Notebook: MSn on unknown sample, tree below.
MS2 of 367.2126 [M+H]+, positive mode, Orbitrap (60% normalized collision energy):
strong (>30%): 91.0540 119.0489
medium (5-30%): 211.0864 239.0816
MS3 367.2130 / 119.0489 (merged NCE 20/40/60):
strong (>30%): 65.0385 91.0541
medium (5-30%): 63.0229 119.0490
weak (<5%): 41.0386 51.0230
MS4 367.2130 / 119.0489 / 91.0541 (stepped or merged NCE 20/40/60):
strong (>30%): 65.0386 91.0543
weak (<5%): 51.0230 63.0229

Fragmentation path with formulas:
C21H27N4O2+, minus C13H20N4O gives C8H7O+, minus CO gives C7H7+
Question: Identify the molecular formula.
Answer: C21H26N4O2
Question: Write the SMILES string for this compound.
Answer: C1CCCN(C(=O)c2cccc(CNc3ccc(C(=O)NCC)cn3)c2)C1
